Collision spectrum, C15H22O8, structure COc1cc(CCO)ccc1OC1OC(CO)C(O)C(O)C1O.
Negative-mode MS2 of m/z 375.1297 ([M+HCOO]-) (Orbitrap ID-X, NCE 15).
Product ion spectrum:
Ion m/z | RelativeIntensity
--- | ---
44.998 | 100
375.127 | 10
167.071 | 8
161.045 | 4
167.035 | 3
